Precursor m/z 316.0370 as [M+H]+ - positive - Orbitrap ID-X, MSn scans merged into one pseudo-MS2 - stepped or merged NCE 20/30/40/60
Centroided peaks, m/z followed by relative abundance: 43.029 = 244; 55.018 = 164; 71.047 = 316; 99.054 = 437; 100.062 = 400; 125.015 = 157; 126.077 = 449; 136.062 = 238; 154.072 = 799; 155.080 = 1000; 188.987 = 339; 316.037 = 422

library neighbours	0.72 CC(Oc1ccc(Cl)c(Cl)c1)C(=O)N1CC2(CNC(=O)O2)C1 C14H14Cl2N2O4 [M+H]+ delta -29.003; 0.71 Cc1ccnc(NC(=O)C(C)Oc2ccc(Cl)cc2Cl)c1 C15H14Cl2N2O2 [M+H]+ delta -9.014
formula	C11H11Cl2N5O2
fragments	188.987 C8H7Cl2O+; 155.080 C5H9N5O+; 154.072 C5H8N5O+; 136.062 C5H6N5+; 126.077 C4H8N5+; 100.062 C2H6N5+; 99.054 C2H5N5+; 55.018 C3H3O+
diagnostic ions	125.015 = chlorobenzyl
rdbe	8
groups	amide, benzene ring, aryl chloride
smiles	CC(Oc1ccc(Cl)cc1Cl)C(=O)Nc1nnn(C)n1
